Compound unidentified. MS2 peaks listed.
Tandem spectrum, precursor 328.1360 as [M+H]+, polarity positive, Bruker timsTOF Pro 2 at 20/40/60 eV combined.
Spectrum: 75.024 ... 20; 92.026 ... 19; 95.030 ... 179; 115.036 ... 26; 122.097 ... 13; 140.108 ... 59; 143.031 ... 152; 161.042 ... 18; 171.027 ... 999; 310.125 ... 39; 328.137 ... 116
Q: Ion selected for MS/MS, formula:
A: C16H20F2NO4+
Q: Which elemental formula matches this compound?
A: C16H19F2NO4
Q: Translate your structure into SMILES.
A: O=C(O)CCC1CCCCN1C(=O)c1cccc(OC(F)F)c1
